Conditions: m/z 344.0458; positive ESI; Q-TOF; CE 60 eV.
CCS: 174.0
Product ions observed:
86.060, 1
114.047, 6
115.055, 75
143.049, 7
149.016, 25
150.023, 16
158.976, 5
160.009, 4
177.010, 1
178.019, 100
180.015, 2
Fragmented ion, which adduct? [M+H]+. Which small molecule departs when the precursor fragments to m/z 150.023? C6H9ClNO4. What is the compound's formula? C15H15Cl2NO4. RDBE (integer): 8. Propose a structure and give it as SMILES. O=C(O)C1CN(C(=O)C2CC2c2ccc(Cl)cc2Cl)CCO1.
